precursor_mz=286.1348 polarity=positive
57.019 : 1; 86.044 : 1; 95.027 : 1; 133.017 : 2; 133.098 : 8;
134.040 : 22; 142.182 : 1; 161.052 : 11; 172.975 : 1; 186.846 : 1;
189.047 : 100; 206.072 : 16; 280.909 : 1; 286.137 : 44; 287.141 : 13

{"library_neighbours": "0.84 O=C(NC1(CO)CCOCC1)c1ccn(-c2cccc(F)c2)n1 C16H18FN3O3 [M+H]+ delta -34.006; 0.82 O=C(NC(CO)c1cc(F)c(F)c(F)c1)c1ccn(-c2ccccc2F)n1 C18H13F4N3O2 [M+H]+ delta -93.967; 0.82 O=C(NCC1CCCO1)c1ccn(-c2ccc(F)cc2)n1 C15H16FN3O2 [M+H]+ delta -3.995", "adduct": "[M+H-CH3OH]+", "candidate_formulas": "C17H20FN3O2 (-0.7 ppm), C14H24ClF4N (+1.3 ppm), C12H21ClFN7 (+2.0 ppm); 29 CHNOPSFCl formulas within 10 ppm", "formula": "C17H20FN3O2", "precursor_ion": "C16H17FN3O+", "fragments": "206.072 C10H9FN3O+; 189.047 C10H6FN2O+; 161.052 C9H6FN2+", "groups": "amide, methoxy, benzene ring, pyrazole, aryl fluoride", "smiles": "COC1CCCCC1NC(=O)c1ccn(-c2cccc(F)c2)n1", "instrument": "Bruker timsTOF Pro 2", "collision_energy": "stepped 20/40/60 eV", "ccs": "168.1"}
